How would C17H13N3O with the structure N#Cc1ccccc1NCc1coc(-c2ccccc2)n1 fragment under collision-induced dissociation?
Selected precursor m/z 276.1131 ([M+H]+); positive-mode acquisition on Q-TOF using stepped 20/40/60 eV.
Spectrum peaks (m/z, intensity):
77.039 176 C6H5+
103.055 999
104.050 23 C7H6N+
130.066 280 C9H8N+
158.061 421 C10H8NO+
